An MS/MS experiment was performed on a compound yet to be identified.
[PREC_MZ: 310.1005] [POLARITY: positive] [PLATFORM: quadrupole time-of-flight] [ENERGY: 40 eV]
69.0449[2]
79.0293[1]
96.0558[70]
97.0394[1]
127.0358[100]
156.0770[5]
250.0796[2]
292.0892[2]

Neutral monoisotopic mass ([M+H]+): 310.1005 - 1.0073 = 309.0932 Da
The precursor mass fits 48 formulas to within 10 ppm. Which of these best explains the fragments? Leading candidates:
C9H19N5O3S2 +0.9 ppm, 100%
C11H14F3N3O4 -1.3 ppm, 100%
C14H13F2N3O3 +2.3 ppm, 100%
C14H13F2N3O3 and C9H19N5O3S2 tie on the fragments. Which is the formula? C14H13F2N3O3 (+2.3 ppm, RDBE 9).
Here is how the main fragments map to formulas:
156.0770 C6H10N3O2+, loss of C8H4F2O
127.0358 C7H5F2+, loss of C7H9N3O3
96.0558 C4H6N3+, loss of C10H8F2O3
All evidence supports C14H13F2N3O3 with the connectivity COC(=O)Cn1ccc(NC(=O)Cc2ccc(F)cc2F)n1.
